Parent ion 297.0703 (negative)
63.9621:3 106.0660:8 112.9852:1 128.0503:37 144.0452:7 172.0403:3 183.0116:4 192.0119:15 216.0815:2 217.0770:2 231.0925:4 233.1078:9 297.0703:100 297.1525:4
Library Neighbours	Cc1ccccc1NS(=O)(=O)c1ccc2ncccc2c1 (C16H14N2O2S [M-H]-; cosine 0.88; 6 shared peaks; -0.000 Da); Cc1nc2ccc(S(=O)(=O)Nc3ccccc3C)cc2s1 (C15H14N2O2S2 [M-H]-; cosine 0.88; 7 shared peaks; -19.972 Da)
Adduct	[M-H]-
Neutral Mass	298.0776
Formula	C16H14N2O2S
Precursor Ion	C16H13N2O2S-
Groups	aniline nitrogen, sulfonamide, benzene ring, pyridine
Smiles	Cc1ccccc1NS(=O)(=O)c1cccc2ncccc12
Name	N-(2-methylphenyl)quinoline-5-sulfonamide
Instrument	Orbitrap ID-X
Collision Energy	NCE 20/45/60 merged
